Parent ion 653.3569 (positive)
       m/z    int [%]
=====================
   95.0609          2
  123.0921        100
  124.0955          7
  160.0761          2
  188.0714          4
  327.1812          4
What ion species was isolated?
[2M+H]+
So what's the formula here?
C18H22N4O2
Predicted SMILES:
CCn1cc(C(C)NC(=O)C2Cc3ccccc3N2C(C)=O)cn1
Library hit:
(2S)-1-acetyl-N-[1-(1-ethyl-1H-pyrazol-4-yl)ethyl]-2,3-dihydro-1H-indole-2-carboxamide
Instrument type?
Bruker timsTOF Pro 2
Which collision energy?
40 eV
CCS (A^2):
250.6
